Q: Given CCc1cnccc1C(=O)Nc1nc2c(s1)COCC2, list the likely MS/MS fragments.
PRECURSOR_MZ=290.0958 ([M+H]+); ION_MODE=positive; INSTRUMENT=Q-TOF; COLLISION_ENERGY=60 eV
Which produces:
77.0390=19(C6H5+)  78.0341=17(C5H4N+)  79.0416=9(C5H5N+)  79.0544=8  80.0492=5(C5H6N+)
92.0495=2(C6H6N+)  93.0577=14(C6H7N+)  106.0655=100(C7H8N+)  108.0808=5(C7H10N+)  127.0328=16(C5H7N2S+)
134.0605=26(C8H8NO+)  153.0120=13(C6H5N2OS+)
